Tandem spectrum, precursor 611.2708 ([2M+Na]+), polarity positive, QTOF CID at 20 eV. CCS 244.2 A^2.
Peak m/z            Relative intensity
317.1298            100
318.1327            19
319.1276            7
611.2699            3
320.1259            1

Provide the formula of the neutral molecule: C15H22N2O2S
